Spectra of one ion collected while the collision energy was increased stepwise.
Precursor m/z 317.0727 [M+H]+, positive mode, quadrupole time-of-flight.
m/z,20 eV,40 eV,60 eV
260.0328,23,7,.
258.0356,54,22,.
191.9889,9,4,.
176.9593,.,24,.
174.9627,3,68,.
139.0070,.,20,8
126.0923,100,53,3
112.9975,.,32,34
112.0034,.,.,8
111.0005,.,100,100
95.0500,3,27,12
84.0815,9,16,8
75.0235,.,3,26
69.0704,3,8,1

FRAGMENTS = 258.0356 C11H13ClNO2S+; 174.9627 C6H4ClO2S+; 126.0923 C7H12NO+; 95.0500 C6H7O+; 84.0815 C5H10N+; 75.0235 C6H3+
FORMULA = C13H17ClN2O3S
SMILES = CNC(=O)C1(NS(=O)(=O)c2ccccc2Cl)CCCC1
